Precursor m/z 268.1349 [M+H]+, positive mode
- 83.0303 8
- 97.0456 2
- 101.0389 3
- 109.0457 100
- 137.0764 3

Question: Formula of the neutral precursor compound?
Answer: C14H18FNO3
Question: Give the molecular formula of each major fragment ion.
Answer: 137.0764 C9H10F+; 109.0457 C7H6F+
Question: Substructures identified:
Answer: carboxylic acid, amide, benzene ring, aryl fluoride
Question: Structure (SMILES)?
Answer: O=C(O)CCN(C)C(=O)C(C)(C)c1cccc(F)c1
Question: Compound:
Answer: 3-[2-(3-fluorophenyl)-N,2-dimethylpropanamido]propanoic acid
Question: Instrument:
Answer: Bruker timsTOF Pro 2
Question: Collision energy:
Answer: 60 eV
Question: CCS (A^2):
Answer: 158.1
